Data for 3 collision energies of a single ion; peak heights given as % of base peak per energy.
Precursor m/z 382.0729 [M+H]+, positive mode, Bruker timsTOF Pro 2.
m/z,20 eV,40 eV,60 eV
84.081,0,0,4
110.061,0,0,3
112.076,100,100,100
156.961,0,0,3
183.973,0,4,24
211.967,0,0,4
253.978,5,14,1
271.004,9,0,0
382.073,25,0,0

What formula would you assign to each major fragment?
253.978 C11H6Cl2NO2+; 183.973 C8H4Cl2N+; 112.076 C6H10NO+
Anyone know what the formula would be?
C17H17Cl2N3O3
Best-matching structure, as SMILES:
Cc1oc(-c2ccc(Cl)c(Cl)c2)nc1C(=O)NC1CCN(C)C(=O)C1
Title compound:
2-(3,4-dichlorophenyl)-5-methyl-N-(1-methyl-2-oxopiperidin-4-yl)-1,3-oxazole-4-carboxamide
